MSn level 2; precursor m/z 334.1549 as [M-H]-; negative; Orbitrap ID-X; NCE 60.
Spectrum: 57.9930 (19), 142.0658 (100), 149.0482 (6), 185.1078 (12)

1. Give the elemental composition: C20H21N3O2
2. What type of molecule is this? N-alkylindoles
3. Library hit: Tubastatin A
4. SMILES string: CN1CCc2c(c3ccccc3n2Cc2ccc(C(=O)NO)cc2)C1
